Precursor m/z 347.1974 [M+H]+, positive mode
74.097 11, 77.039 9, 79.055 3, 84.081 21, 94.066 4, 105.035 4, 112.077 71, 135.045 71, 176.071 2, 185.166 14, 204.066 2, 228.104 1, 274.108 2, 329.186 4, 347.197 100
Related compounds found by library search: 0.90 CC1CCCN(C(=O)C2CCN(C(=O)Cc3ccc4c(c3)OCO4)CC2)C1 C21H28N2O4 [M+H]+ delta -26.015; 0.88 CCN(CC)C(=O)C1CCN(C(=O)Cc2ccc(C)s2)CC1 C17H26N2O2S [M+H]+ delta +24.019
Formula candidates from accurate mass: C10H28FN6O4P (+2.2 ppm), C19H26N2O4 (+2.5 ppm), C16H30ClF3O2 (+4.3 ppm), C14H26F4N2O3 (+6.3 ppm), C15H28FN4O2P (-9.4 ppm); 39 CHNOPSFCl formulas within 10 ppm
What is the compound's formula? C19H26N2O4
Give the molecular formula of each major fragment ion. 185.166 C10H21N2O+; 135.045 C8H7O2+; 112.077 C6H10NO+; 105.035 C7H5O+; 94.066 C6H8N+; 84.081 C5H10N+; 77.039 C6H5+; 74.097 C4H12N+
Resolved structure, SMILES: c12cc(CC(=O)N3CCC(C(=O)N(C)C(C)C)CC3)ccc1OCO2
Instrument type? Bruker timsTOF Pro 2
Collision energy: 20/40/60 eV combined
CCS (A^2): 185.1
